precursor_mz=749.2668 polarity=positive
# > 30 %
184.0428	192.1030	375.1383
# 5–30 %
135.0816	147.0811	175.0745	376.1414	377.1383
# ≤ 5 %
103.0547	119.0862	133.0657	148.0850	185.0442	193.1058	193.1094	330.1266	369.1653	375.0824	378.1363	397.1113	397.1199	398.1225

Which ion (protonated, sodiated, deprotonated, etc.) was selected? [2M+H]+. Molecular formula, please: C19H22N2O4S. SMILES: CC(NC(=O)COc1ccc2c(c1)CCC2)c1cccc(S(N)(=O)=O)c1. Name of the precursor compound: 2-(2,3-dihydro-1H-inden-5-yloxy)-N-[1-(3-sulfamoylphenyl)ethyl]acetamide. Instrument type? Bruker timsTOF Pro 2. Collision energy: 20/40/60 eV combined. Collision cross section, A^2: 263.8.
